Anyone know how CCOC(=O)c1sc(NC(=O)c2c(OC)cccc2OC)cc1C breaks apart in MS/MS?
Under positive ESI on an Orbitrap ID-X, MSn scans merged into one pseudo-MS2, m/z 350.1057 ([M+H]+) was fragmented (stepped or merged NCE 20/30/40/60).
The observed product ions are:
<MZ>51.0229 53.0022 55.0178 75.0229 77.0385 79.0177 92.0256 107.0126 122.0361 150.0310 165.0545 168.0417</MZ>
<abundance>0.312 0.057 0.352 0.052 0.084 0.156 0.086 1.000 0.560 0.322 0.995 0.046</abundance>
<ann>"" "C3HO+" "C3H3O+" "C6H3+" "C6H5+" "" "C6H4O+" "" "C7H6O2+" "C8H6O3+" "C9H9O3+" ""</ann>
